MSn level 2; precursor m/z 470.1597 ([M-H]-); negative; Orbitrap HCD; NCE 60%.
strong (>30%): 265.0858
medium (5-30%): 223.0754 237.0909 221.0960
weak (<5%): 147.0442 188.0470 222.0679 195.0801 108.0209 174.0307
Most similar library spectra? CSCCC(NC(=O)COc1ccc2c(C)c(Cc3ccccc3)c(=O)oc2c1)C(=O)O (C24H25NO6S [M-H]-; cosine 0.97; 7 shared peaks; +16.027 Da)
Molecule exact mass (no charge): 471.1682
Formula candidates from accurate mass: C17H33ClF3NO6S (+0.1 ppm), C20H29N3O8S (-1.2 ppm), C28H25NO6 (-2.6 ppm); 127 CHNOPSFCl formulas within 5 ppm
From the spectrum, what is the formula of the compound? C28H25NO6
Annotated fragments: 265.0858 C17H13O3-; 237.0909 C16H13O2-; 223.0754 C15H11O2-; 221.0960 C16H13O-; 147.0442 C9H7O2-
Can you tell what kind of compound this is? Organic acids and derivatives > Carboxylic acids and derivatives > Amino acids, peptides, and analogues
Suggested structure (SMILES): Cc1c(Cc2ccccc2)c(=O)oc2cc(OCC(=O)NC(Cc3ccccc3)C(=O)O)ccc12
